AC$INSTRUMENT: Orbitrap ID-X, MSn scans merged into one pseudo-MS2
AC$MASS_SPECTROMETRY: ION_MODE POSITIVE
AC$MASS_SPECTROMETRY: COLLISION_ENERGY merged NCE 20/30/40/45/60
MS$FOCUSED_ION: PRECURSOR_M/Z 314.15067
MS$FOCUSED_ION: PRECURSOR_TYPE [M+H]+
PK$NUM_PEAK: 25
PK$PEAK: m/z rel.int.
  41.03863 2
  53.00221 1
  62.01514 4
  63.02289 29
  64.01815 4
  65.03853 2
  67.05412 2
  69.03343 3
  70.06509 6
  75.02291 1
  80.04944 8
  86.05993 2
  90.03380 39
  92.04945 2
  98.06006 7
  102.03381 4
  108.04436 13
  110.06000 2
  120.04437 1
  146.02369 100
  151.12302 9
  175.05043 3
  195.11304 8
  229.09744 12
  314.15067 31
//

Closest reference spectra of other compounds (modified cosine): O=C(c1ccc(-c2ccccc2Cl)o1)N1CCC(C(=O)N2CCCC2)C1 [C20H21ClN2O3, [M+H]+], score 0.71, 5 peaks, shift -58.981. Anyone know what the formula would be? C17H19N3O3. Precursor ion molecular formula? C17H20N3O3+. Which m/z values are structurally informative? 70.06509 = pyrrolinium (proline/pyrrolidine immonium). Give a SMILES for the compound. O=C(c1cc2ncccc2o1)N1CCCC(N2CCCC2=O)C1.
